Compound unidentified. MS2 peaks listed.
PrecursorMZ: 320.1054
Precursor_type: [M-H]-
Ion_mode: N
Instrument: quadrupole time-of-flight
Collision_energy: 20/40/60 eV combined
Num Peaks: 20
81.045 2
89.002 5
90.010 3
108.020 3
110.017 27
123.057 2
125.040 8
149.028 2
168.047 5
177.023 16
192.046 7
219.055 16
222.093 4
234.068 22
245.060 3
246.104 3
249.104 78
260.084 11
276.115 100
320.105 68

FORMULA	C15H16FN3O4
SMILES	COc1cc(C(=O)Nc2cnn(C(C)(C)C(=O)O)c2)ccc1F
